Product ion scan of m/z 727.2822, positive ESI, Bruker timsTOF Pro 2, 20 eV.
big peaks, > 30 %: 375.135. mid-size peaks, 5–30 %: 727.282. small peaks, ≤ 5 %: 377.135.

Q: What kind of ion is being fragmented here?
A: [2M+Na]+
Q: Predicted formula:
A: C17H24N2O4S
Q: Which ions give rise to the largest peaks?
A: 375.135 C17H24N2NaO4S+
